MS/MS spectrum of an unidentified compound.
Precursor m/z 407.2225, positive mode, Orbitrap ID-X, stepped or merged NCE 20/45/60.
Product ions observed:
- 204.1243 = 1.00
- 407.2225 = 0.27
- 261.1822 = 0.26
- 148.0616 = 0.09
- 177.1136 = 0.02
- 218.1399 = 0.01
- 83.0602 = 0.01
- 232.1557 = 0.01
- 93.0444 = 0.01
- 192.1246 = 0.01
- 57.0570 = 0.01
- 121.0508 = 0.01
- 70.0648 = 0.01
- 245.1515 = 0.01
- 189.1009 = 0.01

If [M+H]+ is correct, the neutral compound is 407.2225 - 1.0073 = 406.2152 Da.
formula_candidates=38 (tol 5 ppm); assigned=C19H30N6O2S; error=+0.3 ppm; rdbe=8
Product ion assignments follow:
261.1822 C13H21N6+, loss of C6H10O2S
204.1243 C10H14N5+, loss of C9H17NO2S
148.0616 C6H6N5+, loss of C13H25NO2S
For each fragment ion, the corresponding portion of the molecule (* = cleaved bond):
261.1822 *N(C)C1CN(c2ccc3nnc(C(C)(C)C)n3n2)C1
The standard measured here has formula C19H30N6O2S and structure CN(C1CN(c2ccc3nnc(C(C)(C)C)n3n2)C1)S(=O)(=O)C1CCCCC1.
